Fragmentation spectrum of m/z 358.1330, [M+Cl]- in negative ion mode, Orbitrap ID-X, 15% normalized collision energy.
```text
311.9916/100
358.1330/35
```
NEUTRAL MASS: 323.1634
FORMULA: C19H21N3O2
